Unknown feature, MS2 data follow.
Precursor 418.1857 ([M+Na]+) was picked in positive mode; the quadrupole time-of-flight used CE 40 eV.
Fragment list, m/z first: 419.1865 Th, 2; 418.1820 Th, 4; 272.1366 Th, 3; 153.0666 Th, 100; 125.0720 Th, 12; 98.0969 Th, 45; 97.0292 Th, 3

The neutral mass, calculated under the [M+Na]+ assumption, is 418.1857 - 22.9892 = 395.1965 Da.
Mass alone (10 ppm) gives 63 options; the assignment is C21H25N5O3, error +1.9 ppm, RDBE 12.
Fragment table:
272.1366 C13H19N3NaO2+, loss of C8H6N2O
153.0666 C7H9N2O2+, loss of C14H16N3NaO
125.0720 C6H9N2O+, loss of C15H16N3NaO2
98.0969 C6H12N+, loss of C15H13N4NaO3
The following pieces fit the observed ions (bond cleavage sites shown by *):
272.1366 *C1CCCCCN1C(=O)CCCc1nc(C)no1
153.0666 *C(=O)CCCc1nc(C)no1
125.0720 *CCCc1nc(C)no1
98.0969 *C1CCCCCN1*
Hence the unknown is c1(CCCC(=O)N2CCCCCC2c2noc(-c3ccccc3)n2)nc(C)no1, corresponding to C21H25N5O3.
